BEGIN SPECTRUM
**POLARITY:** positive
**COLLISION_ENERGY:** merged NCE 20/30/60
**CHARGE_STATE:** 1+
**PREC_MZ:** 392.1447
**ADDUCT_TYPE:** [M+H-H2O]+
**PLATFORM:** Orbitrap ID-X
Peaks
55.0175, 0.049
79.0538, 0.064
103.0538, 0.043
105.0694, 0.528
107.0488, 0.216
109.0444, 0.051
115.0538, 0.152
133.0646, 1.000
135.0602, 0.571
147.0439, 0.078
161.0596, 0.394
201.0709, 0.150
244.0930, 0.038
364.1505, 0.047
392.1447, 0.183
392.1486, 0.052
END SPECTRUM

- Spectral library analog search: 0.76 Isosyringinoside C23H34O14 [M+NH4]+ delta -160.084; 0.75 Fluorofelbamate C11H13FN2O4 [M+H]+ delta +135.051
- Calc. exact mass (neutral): 409.1489
- What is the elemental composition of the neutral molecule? C24H21F2NO3
- Ontology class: Lactams / Beta lactams
- Putative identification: Ezetimibe
- SMILES: O=C1C(CCC(O)c2ccc(F)cc2)C(c2ccc(O)cc2)N1c1ccc(F)cc1
